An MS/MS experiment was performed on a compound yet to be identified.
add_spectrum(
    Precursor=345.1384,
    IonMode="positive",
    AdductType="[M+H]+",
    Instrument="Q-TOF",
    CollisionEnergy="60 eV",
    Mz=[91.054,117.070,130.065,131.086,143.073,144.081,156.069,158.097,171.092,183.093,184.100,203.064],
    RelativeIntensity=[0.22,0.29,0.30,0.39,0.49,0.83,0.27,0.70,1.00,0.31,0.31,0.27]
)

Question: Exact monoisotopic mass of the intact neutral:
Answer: 344.1307
Question: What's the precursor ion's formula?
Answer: C17H21N4O2S+
Question: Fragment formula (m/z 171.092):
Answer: C11H11N2+
Question: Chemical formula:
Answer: C17H20N4O2S
Question: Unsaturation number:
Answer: 10
Question: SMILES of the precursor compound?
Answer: Cc1ccc(-n2ccnc2SCC(=O)NC(=O)NC2CC2)c(C)c1
